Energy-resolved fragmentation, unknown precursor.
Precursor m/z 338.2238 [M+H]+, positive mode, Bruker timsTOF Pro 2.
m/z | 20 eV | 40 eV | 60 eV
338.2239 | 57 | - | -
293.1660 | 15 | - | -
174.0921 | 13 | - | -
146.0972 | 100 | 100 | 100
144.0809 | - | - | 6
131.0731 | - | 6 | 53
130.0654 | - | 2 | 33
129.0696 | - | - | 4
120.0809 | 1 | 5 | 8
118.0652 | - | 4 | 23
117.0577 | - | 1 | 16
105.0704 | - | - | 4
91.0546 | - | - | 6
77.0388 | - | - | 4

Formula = C21H27N3O
Smiles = CN(C)CCc1ccc(NC(=O)C2CCN(C)c3ccccc32)cc1
